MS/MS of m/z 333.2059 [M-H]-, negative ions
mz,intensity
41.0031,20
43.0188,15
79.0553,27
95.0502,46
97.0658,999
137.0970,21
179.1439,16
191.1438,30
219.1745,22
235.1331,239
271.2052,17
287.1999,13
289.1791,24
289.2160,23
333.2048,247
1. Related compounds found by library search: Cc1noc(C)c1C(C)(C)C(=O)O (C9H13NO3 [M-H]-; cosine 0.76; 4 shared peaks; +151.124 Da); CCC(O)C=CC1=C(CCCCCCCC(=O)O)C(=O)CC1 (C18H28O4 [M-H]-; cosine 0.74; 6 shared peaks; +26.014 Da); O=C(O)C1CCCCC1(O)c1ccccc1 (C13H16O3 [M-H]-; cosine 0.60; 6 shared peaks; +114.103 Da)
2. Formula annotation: C20H30O4
3. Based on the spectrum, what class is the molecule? Organic oxygen compounds > Organooxygen compounds > Alcohols and polyols
4. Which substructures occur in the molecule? carboxylic acid; ketone; alcohol
5. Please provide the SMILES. C=CC1(C)CC(O)C2(CCC3C(C)(C(=O)O)CCCC3(C)C2=O)C1
6. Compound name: challenge-153
7. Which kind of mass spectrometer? Orbitrap ID-X
8. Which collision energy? NCE 45%
